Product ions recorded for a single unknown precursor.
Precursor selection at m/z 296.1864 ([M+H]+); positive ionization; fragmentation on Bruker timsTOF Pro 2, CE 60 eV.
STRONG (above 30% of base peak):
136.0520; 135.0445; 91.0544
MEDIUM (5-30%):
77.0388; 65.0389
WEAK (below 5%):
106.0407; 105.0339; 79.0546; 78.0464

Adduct [M+H]+ -> M = 296.1864 - 1.0073 = 295.1791 Da
Even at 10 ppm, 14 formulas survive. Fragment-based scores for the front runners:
C17H21N5 -1.9 ppm, 33%
C16H25NO4 +2.6 ppm, 100%
C14H22FN5O -5.8 ppm, 100%
Tie-break: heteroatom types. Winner C16H25NO4 (+2.6 ppm, RDBE 5); runner-up C14H22FN5O needs more element kinds.
Formulas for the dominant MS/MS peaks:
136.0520 C8H8O2+, loss of C8H18NO2
135.0445 C8H7O2+, loss of C8H19NO2
105.0339 C7H5O+, loss of C9H21NO3
91.0544 C7H7+, loss of C9H19NO4; benzyl/tropylium
78.0464 C6H6+, loss of C10H20NO4
77.0388 C6H5+, loss of C10H21NO4; phenyl
65.0389 C5H5+, loss of C11H21NO4
Here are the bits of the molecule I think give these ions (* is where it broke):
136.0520 *c1cccc(OC)c1OC
135.0445 *c1cccc(OC)c1OC
It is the C16H25NO4 compound drawn as COCC1CC(OC)CN1Cc1cccc(OC)c1OC.
